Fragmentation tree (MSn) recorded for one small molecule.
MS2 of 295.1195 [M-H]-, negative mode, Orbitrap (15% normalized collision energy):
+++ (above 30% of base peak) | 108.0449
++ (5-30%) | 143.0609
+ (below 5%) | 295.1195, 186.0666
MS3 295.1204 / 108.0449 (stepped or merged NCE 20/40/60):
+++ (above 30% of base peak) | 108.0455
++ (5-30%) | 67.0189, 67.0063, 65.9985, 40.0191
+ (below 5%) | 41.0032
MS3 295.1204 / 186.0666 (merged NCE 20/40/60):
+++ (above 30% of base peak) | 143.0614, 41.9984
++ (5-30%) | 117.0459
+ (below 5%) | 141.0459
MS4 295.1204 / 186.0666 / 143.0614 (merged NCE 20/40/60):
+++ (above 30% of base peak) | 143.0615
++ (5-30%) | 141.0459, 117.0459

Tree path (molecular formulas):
C16H15N4O2-, minus C10H9N3O gives C6H6NO-
C16H15N4O2-, minus C6H7NO gives C10H8N3O-, minus CHNO gives C9H7N2-
Assigned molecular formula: C16H16N4O2
Can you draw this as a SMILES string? CC(NC(=O)c1cc(C2CC2)on1)c1nc2ccccc2[nH]1
